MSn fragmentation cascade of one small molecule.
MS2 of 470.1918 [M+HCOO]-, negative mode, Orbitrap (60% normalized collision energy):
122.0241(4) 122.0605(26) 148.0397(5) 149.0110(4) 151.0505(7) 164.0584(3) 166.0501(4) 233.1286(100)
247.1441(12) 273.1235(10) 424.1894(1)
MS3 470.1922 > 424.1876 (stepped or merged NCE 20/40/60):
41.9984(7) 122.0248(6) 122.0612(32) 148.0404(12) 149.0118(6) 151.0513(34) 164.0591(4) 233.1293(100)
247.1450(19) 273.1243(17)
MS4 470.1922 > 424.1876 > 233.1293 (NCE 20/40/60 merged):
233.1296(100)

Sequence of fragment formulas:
C24H28N3O7- -(CH2O2)-> C23H26N3O5- -(C10H9NO3)-> C13H17N2O2-
Formula	C23H27N3O5
Smiles	O=C(Cn1c2c(c(=O)n(C3CCCCC3)c1=O)CCC2)Nc1ccc2c(c1)OCCO2
